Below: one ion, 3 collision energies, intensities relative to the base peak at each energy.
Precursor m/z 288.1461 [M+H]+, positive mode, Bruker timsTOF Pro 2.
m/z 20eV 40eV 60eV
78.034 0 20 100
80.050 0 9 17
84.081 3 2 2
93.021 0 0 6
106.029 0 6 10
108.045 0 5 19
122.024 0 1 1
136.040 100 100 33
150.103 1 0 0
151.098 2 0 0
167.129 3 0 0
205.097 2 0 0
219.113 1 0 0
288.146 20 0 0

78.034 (C5H4N+) becomes the base peak at high energy, while 136.040 (C7H6NO2+) holds that role at low energy.
Major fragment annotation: 136.040 C7H6NO2+; 108.045 C6H6NO+; 106.029 C6H4NO+; 80.050 C5H6N+; 78.034 C5H4N+
From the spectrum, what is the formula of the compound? C14H17N5O2
Structure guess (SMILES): COc1ncccc1C(=O)N1CCCCC1c1nc[nH]n1
